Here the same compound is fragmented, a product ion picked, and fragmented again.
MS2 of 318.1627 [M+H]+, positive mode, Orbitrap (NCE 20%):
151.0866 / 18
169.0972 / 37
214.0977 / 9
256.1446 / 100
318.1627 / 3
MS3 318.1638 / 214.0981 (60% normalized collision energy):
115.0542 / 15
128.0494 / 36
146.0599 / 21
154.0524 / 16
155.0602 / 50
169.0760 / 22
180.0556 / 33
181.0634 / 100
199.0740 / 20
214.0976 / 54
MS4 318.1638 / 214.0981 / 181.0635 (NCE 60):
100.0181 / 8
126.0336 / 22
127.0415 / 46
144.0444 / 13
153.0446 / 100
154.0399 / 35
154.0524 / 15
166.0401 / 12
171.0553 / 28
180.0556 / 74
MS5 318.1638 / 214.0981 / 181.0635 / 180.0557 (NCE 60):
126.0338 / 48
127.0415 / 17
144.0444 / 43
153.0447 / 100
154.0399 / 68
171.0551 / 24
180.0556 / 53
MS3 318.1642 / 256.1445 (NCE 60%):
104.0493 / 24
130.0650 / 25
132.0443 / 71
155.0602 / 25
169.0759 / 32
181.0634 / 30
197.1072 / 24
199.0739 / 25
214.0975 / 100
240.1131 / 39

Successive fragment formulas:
C17H24N3OS+, minus C5H12S gives C12H12N3O+, minus CH5O gives C11H7N3+, minus H gives C11H6N3+
C17H24N3OS+, minus C2H6S gives C15H18N3O+
Composition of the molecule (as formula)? C17H23N3OS. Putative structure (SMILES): CCSCc1cccc(NC(=O)c2cc(C(C)C)n(C)n2)c1.
